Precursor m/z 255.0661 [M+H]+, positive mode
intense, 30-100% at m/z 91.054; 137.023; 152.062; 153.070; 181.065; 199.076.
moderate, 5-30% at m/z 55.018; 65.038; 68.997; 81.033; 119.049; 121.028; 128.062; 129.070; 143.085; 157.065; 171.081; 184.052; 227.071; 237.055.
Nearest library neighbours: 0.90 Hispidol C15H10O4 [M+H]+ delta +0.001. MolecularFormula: C15H10O4. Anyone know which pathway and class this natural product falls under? Shikimates and Phenylpropanoids; Isoflavonoids. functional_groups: phenol, benzene ring. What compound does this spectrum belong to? daidzein. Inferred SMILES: O=c1c(-c2ccc(O)cc2)coc2cc(O)ccc12. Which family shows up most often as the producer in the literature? Fabaceae. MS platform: Orbitrap ID-X. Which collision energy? NCE 60.
